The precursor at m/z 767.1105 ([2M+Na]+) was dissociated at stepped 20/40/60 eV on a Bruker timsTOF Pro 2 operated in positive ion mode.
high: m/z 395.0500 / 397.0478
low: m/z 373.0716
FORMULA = C15H12ClF3N4O2
PRECURSOR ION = C30H24Cl2F6N8NaO4+
RDBE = 10
